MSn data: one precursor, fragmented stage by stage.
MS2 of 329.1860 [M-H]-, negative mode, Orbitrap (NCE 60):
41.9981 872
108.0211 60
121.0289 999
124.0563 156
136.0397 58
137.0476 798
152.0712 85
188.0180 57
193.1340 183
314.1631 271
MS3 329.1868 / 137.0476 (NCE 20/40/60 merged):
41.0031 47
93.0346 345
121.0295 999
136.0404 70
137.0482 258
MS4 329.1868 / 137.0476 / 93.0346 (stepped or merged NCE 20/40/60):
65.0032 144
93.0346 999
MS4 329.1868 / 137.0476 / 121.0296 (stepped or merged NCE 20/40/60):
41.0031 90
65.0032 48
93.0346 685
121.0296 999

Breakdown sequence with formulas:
C19H25N2O3-, minus C12H18NO gives C7H7NO2-, minus CH2NO gives C6H5O-
C19H25N2O3-, minus C12H18NO gives C7H7NO2-, minus H2N gives C7H5O2-
{"formula": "C19H26N2O3", "smiles": "COc1ccc(CNC(=O)NC23CC4CC(CC(C4)C2)C3)cc1O"}
